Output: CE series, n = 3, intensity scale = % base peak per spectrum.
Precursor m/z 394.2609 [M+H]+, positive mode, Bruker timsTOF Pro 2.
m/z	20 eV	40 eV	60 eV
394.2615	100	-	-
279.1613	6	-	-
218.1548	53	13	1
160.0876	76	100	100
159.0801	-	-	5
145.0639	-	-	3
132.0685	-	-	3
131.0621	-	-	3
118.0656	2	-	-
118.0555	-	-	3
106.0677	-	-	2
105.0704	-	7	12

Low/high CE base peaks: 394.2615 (C23H32N5O+) / 160.0876 (C9H10N3+).
Annotate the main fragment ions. 218.1548 C14H20NO+, 160.0876 C9H10N3+, 105.0704 C8H9+. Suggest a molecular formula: C23H31N5O. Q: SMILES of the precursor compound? Cc1nn(C)c2ncc(CNCc3ccccc3CN3CC(C)OC(C)C3)cc12.
